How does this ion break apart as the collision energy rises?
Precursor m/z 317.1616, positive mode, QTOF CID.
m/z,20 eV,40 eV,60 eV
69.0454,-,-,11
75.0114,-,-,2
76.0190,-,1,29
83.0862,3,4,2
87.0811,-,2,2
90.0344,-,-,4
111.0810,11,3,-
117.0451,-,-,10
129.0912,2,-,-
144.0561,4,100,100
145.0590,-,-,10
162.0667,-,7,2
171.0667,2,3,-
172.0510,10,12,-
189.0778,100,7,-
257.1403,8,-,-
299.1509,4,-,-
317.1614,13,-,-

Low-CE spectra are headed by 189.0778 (C9H9N4O+); high-CE spectra are headed by 144.0561 (C8H6N3+).
1. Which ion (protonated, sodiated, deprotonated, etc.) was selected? [M+H]+
2. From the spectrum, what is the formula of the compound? C16H20N4O3
3. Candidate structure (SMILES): CC(C)C(C)(CC(=O)O)NC(=O)c1cc(-n2cccn2)ccn1
